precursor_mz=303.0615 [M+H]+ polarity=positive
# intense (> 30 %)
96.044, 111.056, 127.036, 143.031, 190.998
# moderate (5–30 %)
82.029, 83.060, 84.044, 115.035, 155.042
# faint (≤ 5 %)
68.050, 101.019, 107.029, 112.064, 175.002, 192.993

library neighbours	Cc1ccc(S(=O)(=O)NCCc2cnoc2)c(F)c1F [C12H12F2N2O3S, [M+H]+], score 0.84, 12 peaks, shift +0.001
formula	C12H12F2N2O3S
groups	sulfonamide; benzene ring; aryl fluoride
smiles	Cc1cc(CNS(=O)(=O)c2cc(F)c(C)cc2F)on1
instrument	Bruker timsTOF Pro 2
collision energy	40 eV
ccs	166.9
